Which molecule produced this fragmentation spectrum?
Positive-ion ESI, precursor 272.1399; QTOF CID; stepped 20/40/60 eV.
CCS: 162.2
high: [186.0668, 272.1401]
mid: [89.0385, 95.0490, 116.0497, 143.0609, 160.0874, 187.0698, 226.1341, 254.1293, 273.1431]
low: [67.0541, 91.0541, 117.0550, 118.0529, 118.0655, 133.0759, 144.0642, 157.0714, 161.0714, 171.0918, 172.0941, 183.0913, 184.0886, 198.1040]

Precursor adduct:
[M+H]+
Candidate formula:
C15H17N3O2
Canonical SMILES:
C1CCC(Nc2ncnc3ccc(C)cc23)C1C(=O)O
